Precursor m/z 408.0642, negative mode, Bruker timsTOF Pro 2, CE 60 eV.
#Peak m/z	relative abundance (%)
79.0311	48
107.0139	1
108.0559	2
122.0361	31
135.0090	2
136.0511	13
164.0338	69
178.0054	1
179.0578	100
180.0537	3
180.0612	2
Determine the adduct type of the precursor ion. [M-H]-
So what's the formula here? C17H17Cl2N5O3
In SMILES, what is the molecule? CC(NC(=O)Cn1cnc2c1c(=O)n(C)c(=O)n2C)c1ccc(Cl)cc1Cl
